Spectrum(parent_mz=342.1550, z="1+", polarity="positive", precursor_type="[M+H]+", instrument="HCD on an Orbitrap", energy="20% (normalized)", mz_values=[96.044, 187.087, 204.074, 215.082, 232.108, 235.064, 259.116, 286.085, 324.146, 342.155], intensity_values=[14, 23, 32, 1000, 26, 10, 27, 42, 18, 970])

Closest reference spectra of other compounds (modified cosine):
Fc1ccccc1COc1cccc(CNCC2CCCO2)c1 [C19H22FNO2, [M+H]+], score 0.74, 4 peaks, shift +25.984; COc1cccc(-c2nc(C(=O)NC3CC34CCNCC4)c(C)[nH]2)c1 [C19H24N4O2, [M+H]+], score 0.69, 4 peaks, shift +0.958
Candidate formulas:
C12H20ClN9O (-0.6 ppm), C16H23NO7 (+0.8 ppm), C17H19N5O3 (-3.1 ppm), C15H18F3N5O (+4.0 ppm); 22 CHNOPSFCl formulas within 5 ppm
Formula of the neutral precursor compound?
C17H19N5O3
What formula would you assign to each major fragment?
215.082 C12H11N2O2+
How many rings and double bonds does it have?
11
Contained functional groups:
amide, benzene ring, pyrimidine
Compound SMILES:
Cc1noc(CCNC(=O)CCCc2nc(=O)c3ccccc3[nH]2)n1
